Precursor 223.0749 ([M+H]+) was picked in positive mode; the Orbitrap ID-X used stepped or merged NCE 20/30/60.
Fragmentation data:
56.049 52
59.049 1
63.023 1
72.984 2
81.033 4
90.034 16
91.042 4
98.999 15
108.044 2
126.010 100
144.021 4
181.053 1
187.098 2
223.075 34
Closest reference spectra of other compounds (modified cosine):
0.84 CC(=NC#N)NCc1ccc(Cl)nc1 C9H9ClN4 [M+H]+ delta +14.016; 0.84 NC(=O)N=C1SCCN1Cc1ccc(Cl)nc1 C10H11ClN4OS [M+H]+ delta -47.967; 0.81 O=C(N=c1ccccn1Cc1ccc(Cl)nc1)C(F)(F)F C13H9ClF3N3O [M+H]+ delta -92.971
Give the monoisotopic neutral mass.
222.0672
Candidate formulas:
C5H8F2N6O2 (-0.3 ppm), C7H11F5O2 (-1.3 ppm), C10H11ClN4 (+1.8 ppm), C10H10F4O (+3.8 ppm), C8H7FN6O (+4.9 ppm); 9 CHNOPSFCl formulas within 5 ppm
Identify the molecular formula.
C10H11ClN4
Report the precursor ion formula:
C10H12ClN4+
Can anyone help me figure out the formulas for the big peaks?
126.010 C6H5ClN+; 91.042 C6H5N+; 90.034 C6H4N+; 56.049 C3H6N+
How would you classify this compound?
Pyridines and derivatives / Halopyridines
Which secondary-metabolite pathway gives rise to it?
Alkaloids / Nicotinic acid alkaloids
Key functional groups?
nitrile; pyridine; aryl chloride
SMILES:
CC(=NC#N)N(C)Cc1ccc(Cl)nc1
What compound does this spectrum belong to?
Acetamiprid
Organisms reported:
Streptomyces canus
